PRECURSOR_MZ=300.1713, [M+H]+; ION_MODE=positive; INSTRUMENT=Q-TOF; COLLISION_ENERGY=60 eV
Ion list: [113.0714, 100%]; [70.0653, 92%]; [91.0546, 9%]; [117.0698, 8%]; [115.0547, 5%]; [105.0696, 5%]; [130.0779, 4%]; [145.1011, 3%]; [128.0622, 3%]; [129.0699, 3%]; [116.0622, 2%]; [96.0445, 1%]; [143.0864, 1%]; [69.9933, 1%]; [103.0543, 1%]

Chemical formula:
C17H21N3O2
Report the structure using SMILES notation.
N(CC1CCCc2ccccc21)C(=O)Nc1nc(C)c(C)o1
Which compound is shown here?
3-(4,5-dimethyl-1,3-oxazol-2-yl)-1-[(1,2,3,4-tetrahydronaphthalen-1-yl)methyl]urea
